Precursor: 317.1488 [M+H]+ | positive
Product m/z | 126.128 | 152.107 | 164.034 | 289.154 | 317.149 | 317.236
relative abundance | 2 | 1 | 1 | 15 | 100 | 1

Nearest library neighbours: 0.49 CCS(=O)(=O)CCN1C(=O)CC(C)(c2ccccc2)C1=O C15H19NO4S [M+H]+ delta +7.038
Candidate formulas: C9H24N4O6S (-0.4 ppm), C17H20N2O4 (-2.5 ppm), C7H22Cl2N10 (+2.9 ppm), C10H25FN4O2S2 (+3.9 ppm), C11H25ClN2O6 (+4.5 ppm); 20 CHNOPSFCl formulas within 5 ppm
Formula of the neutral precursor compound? C17H20N2O4
The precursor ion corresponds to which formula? C17H21N2O4+
Determine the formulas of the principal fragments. 289.154 C16H21N2O3+
Please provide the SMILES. CC1CCN(C2CC(=O)N(c3ccc4c(c3)OCO4)C2=O)CC1
Instrument: Orbitrap ID-X
Which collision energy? 15% (normalized)
